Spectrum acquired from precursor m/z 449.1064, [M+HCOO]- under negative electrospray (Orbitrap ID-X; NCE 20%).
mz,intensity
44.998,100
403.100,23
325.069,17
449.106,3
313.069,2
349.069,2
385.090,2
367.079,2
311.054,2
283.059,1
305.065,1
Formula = C21H21FO5S
Precursor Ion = C22H22FO7S-
Class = Organooxygen compounds / Carbohydrates and carbohydrate conjugates
Groups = alcohol; benzene ring; thiophene; aryl fluoride
Name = Ipragliflozin
Smiles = OCC1OC(c2ccc(F)c(Cc3cc4ccccc4s3)c2)C(O)C(O)C1O
